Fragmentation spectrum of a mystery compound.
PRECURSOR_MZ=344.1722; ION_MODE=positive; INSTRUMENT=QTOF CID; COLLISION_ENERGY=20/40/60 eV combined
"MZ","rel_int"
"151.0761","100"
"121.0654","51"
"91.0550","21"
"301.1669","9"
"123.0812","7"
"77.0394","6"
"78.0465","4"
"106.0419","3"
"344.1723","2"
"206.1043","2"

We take [M+H]+, so the intact neutral weighs 344.1722 - 1.0073 = 343.1649 Da.
Formula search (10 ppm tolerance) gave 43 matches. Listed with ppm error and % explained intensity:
C17H21N5O3 +1.4 ppm, 100%
C14H22FN5O4 -1.9 ppm, 100%
C17H29NO2S2 +2.8 ppm, 100%
C16H25NO7 +5.3 ppm, 100%
The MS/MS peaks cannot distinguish C17H21N5O3 from C16H25NO7. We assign C17H21N5O3 (+1.4 ppm error, RDBE 10).
MS2 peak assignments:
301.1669 C16H21N4O2+, loss of isocyanic acid (CHNO)
151.0761 C9H11O2+, loss of C8H11N5O
123.0812 C8H11O+, loss of C9H11N5O2
121.0654 C8H9O+, loss of C9H13N5O2
91.0550 C7H7+, loss of C10H15N5O3; benzyl/tropylium
The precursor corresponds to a C17H21N5O3 species with structure COc1ccc(OC)c(CNC(=O)Nc2cc(C)n(CCC#N)n2)c1.
